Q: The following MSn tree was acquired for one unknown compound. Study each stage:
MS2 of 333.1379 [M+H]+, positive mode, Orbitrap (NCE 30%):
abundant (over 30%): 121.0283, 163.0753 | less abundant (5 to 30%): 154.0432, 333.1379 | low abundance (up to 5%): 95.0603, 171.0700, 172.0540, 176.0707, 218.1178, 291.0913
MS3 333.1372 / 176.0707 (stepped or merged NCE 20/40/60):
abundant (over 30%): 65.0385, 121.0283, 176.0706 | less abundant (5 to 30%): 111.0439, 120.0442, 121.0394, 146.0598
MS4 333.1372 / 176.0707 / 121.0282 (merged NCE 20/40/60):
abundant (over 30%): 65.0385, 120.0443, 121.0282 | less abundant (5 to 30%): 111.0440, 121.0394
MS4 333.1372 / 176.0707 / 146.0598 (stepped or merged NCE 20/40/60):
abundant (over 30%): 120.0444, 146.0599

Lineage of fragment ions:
C16H21N4O2S+, minus C6H11N3S gives C10H10NO2+, minus C3H5N gives C7H5O2+
C16H21N4O2S+, minus C6H11N3S gives C10H10NO2+, minus CH2O gives C9H8NO+
Empirical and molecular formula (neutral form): C16H20N4O2S
Any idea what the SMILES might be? Cc1nnc(N2CC(NC(=O)c3ccc(OC(C)C)cc3)C2)s1
